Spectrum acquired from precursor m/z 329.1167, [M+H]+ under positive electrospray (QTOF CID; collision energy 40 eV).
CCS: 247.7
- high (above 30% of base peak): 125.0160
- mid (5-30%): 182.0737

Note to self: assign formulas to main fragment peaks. 182.0737 C10H13ClN+; 125.0160 C7H6Cl+
Any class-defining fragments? 125.0160 = chlorobenzyl
State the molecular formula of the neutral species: C17H17ClN4O
What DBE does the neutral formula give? 11
Structure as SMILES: CCN(Cc1cccc(Cl)c1)Cc1nc(-c2ccccn2)no1
